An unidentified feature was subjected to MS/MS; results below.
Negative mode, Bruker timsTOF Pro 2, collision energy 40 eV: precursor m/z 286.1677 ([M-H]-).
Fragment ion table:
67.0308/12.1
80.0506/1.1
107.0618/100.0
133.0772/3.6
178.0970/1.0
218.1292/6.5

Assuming [M-H]-, what neutral mass results? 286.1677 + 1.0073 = 287.1750 Da.
Only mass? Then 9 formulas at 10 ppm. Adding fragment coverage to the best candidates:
C15H21N5O +1.3 ppm, 100%
C12H22FN5O2 -2.7 ppm, 95%
C13H26N3O2P -4.5 ppm, 95%
C14H26ClN3O -5.1 ppm, 91%
C9H23F2N5O3 -6.7 ppm, 10%
Assigned: C15H21N5O; ppm error +1.3; rings + double bonds 8.
Working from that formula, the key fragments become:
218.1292 C12H16N3O-, loss of C3H4N2
133.0772 C8H9N2-, loss of C7H11N3O
107.0618 C6H7N2-, loss of C9H13N3O
67.0308 C3H3N2-, loss of C12H17N3O
Product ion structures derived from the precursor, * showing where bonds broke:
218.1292 *CC(C)NC(=O)C1CCc2[nH]c(C)nc2C1
133.0772 *C1CCc2[nH]c(C)nc2C1
107.0618 *C(C)Cn1cccn1
67.0308 *n1cccn1
With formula C15H21N5O, the structure that explains the spectrum is Cc1nc2c([nH]1)CCC(C(=O)NC(C)Cn1cccn1)C2.
